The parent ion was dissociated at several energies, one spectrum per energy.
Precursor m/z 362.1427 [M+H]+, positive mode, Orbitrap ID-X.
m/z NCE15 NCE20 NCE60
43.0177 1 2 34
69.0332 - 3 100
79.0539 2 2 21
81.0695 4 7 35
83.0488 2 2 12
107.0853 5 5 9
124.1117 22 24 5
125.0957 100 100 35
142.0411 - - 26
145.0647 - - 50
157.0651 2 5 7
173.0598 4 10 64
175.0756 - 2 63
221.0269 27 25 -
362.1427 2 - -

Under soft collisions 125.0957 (C8H13O+) leads; under hard collisions 69.0332 (C4H5O+) leads.
Formula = C19H23NO4S
Smiles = COc1ccc(S(=O)(=O)NC2(C)CCOC2C2CC2)c2ccccc12
Name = N-(2-cyclopropyl-3-methyloxolan-3-yl)-4-methoxynaphthalene-1-sulfonamide
